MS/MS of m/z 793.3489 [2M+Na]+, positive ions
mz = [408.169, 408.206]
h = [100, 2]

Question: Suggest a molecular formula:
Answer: C21H24FN3O3
Question: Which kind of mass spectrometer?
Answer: Bruker timsTOF Pro 2
Question: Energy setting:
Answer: 20 eV
Question: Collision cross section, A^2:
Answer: 268.9
